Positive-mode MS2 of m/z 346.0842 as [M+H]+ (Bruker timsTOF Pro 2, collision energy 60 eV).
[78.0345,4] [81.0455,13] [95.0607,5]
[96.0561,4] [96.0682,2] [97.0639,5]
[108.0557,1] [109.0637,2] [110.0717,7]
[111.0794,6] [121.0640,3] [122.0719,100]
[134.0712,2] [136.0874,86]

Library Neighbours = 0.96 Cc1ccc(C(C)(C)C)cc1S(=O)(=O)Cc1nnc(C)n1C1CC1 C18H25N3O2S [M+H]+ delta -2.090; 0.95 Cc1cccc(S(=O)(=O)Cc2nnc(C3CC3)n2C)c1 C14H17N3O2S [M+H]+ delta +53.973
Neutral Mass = 345.0759
Formula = C14H14F3N3O2S
Smiles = c1ccc(S(=O)(=O)Cc2nnc(C3CC3)n2C)cc1C(F)(F)F
